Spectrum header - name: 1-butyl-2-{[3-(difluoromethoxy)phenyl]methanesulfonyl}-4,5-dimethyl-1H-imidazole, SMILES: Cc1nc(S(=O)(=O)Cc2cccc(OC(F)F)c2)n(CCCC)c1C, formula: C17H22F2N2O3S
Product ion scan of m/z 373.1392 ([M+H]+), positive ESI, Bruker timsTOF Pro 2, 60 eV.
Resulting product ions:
[83.0290,23],[107.0494,60] "C7H7O+",[109.0451,100] "C7H6F+",[109.0765,12] "C6H9N2+",[143.0276,21] "C5H7N2OS+",[157.0463,73] "C8H7F2O+"
[185.1072,18],[186.1145,12]
CCS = 175.4
